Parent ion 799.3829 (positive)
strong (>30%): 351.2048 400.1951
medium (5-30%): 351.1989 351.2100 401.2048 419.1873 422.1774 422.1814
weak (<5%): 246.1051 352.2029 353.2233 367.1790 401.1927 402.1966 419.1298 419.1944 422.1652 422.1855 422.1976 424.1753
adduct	[2M+H]+
formula	C21H23F2N5O
precursor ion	C42H47F4N10O2+
instrument	Bruker timsTOF Pro 2
collision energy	40 eV
ccs	282.9
